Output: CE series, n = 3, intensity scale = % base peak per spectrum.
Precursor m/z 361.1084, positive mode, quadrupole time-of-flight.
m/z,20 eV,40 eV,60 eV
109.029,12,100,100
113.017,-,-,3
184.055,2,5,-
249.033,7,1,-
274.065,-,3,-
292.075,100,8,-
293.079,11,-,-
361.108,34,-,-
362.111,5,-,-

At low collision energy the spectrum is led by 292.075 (C13H14N3O3S+); at high energy, 109.029 (C6H5O2+) takes over.
Ion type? [M+H]+
Interpreted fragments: 292.075 C13H14N3O3S+; 109.029 C6H5O2+
What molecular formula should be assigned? C15H16N6O3S
Structure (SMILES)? Cc1occc1C(=O)Nc1nc(CC(=O)NCCn2ccnn2)cs1
What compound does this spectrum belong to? 2-methyl-N-[4-({[2-(1H-1,2,3-triazol-1-yl)ethyl]carbamoyl}methyl)-1,3-thiazol-2-yl]furan-3-carboxamide
